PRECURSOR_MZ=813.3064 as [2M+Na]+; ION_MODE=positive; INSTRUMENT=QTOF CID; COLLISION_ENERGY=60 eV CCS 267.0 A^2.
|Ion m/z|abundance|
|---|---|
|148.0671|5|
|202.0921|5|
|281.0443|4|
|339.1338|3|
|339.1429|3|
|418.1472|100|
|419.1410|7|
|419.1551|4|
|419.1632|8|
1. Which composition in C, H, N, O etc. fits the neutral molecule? C18H20F3N5O2
2. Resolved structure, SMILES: O=C(NCc1nnc2ccc(C(F)(F)F)cn12)C1CC(=O)N(C2CCCC2)C1
